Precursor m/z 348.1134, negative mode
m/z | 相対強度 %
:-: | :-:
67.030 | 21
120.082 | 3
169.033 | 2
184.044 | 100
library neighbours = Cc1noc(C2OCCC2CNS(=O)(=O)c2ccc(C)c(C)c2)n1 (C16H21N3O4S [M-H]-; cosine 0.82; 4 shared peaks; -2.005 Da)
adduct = [M-H]-
neutral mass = 349.1209
candidate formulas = C15H19N5O3S (-0.5 ppm), C11H23F3N3O2PS (+1.7 ppm), C14H23NO7S (+3.3 ppm); 39 CHNOPSFCl formulas within 5 ppm
formula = C15H19N5O3S
fragments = 184.044 C8H10NO2S-
groups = lactam, sulfonamide, benzene ring
smiles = Cc1ccc(S(=O)(=O)NCc2nnc3n2CCN(C)C3=O)c(C)c1
instrument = Orbitrap ID-X
collision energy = 45% (normalized)
